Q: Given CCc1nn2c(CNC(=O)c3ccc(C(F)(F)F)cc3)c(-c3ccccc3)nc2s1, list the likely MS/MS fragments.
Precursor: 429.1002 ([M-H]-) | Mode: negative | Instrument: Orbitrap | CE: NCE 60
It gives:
BIG PEAKS (above 30% of base peak):
57.9750
MID-SIZE PEAKS (5-30%):
41.9979 [CNO-], 133.0107, 145.0260, 175.0323, 226.0342
SMALL PEAKS (below 5%):
148.0214, 174.0243
